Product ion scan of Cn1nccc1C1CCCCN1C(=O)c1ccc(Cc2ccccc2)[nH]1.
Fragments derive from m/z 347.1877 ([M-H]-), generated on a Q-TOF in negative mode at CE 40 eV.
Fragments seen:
347.190:100[C21H23N4O-] 265.136:100[C17H17N2O-] 156.082:55[C11H10N-] 184.077:10[C12H10NO-] 155.073:9[C11H9N-] 154.065:8[C11H8N-] 81.045:6[C4H5N2-]
